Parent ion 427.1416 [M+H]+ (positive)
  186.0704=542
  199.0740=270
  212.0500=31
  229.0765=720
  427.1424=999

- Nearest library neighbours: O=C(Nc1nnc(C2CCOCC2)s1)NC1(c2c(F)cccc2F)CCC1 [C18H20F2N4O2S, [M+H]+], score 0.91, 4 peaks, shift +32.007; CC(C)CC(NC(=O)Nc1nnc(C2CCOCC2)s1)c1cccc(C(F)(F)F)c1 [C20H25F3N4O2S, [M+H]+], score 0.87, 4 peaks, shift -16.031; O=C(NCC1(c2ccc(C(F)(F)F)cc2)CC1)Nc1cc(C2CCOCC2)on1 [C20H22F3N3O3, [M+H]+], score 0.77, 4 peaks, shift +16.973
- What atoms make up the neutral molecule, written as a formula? C19H21F3N4O2S
- Suggested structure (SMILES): O=C(Nc1nnc(C2CCOCC2)s1)NC1(c2cccc(C(F)(F)F)c2)CCC1
- Instrument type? Bruker timsTOF Pro 2
- Which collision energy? 20 eV
- Collision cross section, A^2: 199.8
